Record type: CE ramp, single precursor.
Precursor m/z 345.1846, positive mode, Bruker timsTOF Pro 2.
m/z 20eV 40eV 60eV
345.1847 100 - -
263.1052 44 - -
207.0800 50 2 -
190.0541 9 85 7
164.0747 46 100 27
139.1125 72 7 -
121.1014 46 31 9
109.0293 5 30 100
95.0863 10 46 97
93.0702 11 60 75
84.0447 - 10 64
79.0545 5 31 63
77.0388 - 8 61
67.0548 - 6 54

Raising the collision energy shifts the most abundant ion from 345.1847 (C16H29N2O4S+) to 109.0293 (C6H5O2+).
What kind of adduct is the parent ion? [M+H]+. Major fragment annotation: 263.1052 C10H19N2O4S+; 207.0800 C7H15N2O3S+; 190.0541 C7H12NO3S+; 164.0747 C6H14NO2S+; 139.1125 C9H15O+; 121.1014 C9H13+; 109.0293 C6H5O2+; 95.0863 C7H11+. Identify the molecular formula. C16H28N2O4S. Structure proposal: C1(C)CN(C(=O)NC2CCOC3(CCCC3)C2)CC(C)S1(=O)=O.
